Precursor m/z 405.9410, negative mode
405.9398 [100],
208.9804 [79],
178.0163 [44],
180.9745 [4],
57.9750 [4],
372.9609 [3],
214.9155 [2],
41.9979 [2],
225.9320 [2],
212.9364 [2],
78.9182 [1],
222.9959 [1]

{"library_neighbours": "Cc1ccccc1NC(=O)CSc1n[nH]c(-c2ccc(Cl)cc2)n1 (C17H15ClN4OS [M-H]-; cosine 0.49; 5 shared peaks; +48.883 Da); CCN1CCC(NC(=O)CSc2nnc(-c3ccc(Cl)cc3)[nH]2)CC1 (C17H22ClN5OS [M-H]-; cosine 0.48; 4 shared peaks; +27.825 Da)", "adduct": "[M-H]-", "formula": "C16H11BrClN3OS", "fragments": "178.0163 C8H5ClN3-", "smiles": "O=C(CSc1n[nH]c(-c2ccccc2Cl)n1)c1ccc(Br)cc1", "instrument": "Orbitrap ID-X", "collision_energy": "NCE 20%"}
